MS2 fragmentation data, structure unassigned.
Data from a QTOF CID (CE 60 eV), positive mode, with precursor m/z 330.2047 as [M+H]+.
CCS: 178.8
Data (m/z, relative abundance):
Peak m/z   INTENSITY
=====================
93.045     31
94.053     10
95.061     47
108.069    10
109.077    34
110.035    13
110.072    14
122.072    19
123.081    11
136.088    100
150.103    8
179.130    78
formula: C16H23N7O
smiles: Cc1nccc(N2CCN(C(=O)Nc3cnn(C(C)C)c3)CC2)n1
